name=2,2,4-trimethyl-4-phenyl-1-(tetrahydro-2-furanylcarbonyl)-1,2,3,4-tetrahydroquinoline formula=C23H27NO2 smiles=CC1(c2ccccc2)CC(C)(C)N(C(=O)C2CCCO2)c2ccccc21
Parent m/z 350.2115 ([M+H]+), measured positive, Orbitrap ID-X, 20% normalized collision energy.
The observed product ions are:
<mz>252.1749 71.0491 294.1494 350.2114 332.2011 232.1335 218.1178 276.1389</mz>
<intensity>100.0 62.4 47.8 43.8 7.1 6.6 6.3 6.1</intensity>
<ion>"C18H22N+" "C4H7O+" "C19H20NO2+" "C23H28NO2+" "C23H26NO+" "C14H18NO2+" "C13H16NO2+" "C19H18NO+"</ion>
